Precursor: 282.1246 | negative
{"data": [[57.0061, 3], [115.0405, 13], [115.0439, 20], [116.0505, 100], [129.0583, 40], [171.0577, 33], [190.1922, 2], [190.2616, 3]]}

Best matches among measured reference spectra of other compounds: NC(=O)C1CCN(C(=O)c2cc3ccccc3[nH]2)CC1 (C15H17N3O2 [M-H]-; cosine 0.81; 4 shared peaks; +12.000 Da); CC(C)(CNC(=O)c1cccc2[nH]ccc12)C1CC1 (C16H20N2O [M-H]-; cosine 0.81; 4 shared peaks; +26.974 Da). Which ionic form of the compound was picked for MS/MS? [M-H]-. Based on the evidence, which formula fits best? C16H17N3O2. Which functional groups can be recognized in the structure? amide; benzene ring; indole. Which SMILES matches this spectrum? Cc1noc(C)c1CCNC(=O)c1cccc2[nH]ccc12. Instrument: Bruker timsTOF Pro 2. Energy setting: 60 eV. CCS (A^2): 170.2.
